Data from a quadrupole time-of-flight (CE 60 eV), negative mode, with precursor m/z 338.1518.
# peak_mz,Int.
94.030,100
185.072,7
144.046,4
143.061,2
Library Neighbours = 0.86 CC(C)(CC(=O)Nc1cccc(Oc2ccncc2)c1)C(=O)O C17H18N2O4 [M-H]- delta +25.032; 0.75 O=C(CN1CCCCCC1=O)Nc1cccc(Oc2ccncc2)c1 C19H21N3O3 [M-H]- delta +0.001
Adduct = [M-H]-
Neutral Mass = 339.1583
Candidate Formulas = C19H21N3O3 (+2.3 ppm), C7H21F4N9S (+4.1 ppm), C19H24ClF2N (+7.5 ppm); 44 CHNOPSFCl formulas within 10 ppm
Formula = C19H21N3O3
Fragments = 185.072 C11H9N2O-; 144.046 C9H6NO-; 94.030 C5H4NO-
Groups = amide, benzene ring, pyridine
Smiles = CC1CC1C(=O)NCCC(=O)Nc1cccc(Oc2ccncc2)c1
Name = 3-[(2-methylcyclopropyl)formamido]-N-[3-(pyridin-4-yloxy)phenyl]propanamide
